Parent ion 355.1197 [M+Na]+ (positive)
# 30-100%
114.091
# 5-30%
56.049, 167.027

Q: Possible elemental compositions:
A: C12H25FO7S (-0.1 ppm), C16H20N4O2S (-0.7 ppm), C17H26Cl2O2 (-1.5 ppm), C16H17F5N2 (-2.1 ppm); 32 CHNOPSFCl formulas within 5 ppm
Q: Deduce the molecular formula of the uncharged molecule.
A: C16H20N4O2S
Q: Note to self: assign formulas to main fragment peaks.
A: 114.091 C6H12NO+; 56.049 C3H6N+
Q: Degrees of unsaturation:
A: 9
Q: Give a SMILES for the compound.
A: Cc1cccn2c(=O)nc(SCC(=O)NC3CCCCC3)nc12
Q: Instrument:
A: Orbitrap ID-X
Q: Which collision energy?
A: NCE 60%
